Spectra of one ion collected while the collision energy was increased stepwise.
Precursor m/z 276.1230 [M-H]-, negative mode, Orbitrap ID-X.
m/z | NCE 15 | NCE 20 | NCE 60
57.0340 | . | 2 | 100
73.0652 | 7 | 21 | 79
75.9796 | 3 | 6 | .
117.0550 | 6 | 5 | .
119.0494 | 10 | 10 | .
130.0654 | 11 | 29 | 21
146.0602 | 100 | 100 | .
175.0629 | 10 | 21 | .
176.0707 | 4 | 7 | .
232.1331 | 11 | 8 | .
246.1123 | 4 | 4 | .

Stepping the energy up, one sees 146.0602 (C9H8NO-) lose its lead to 57.0340 (C3H5O-).
fragments	232.1331 C14H18NO2-; 175.0629 C10H9NO2-; 146.0602 C9H8NO-; 130.0654 C9H8N-; 119.0494 C8H7O-; 73.0652 C4H9O-; 57.0340 C3H5O-
formula	C15H19NO4
smiles	CC(C)(C)OC(=O)N1CCc2ccccc2C1C(=O)O
